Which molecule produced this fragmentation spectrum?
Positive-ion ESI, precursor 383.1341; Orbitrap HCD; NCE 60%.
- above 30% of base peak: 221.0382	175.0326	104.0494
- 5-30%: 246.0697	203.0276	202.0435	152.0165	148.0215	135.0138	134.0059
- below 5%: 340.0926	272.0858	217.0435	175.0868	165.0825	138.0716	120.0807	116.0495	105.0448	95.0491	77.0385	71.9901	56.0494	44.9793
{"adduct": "[M+H]+", "formula": "C20H19FN4OS", "smiles": "c1(C(=O)N2CCN(c3ccccc3F)CC2)csc(Nc2ccccc2)n1"}
